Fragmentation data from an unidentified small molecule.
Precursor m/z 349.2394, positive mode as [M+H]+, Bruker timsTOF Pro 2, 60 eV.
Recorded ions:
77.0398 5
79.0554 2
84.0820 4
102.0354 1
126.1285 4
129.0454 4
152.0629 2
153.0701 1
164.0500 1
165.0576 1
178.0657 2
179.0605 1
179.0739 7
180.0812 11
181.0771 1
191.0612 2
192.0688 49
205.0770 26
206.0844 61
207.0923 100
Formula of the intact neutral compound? C22H28N4. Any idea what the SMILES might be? CC(C)N1CCC(NCc2ccc(-n3cnc4ccccc43)cc2)CC1.
